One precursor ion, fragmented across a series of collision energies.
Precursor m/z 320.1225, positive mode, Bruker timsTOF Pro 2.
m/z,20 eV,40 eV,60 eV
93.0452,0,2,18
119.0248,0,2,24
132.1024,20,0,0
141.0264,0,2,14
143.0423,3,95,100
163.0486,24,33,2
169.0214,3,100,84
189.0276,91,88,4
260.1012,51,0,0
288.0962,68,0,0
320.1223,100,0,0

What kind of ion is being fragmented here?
[M+H]+
Assigned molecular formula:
C13H16F3N3O3
Propose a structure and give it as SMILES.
COC(=O)C(C)(C)CNC(=O)Nc1ccc(C(F)(F)F)nc1
